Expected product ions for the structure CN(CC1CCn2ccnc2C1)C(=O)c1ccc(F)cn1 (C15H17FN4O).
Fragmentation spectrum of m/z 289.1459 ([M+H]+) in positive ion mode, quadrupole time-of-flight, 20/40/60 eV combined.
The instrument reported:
strong (>30%): 96.025 289.147
medium (5-30%): 81.045 119.061 120.068 121.076 124.020 133.077 135.092 228.092 243.105 255.104 256.111 271.136
weak (<5%): 107.061 134.084
Ion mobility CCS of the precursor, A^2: 162.3
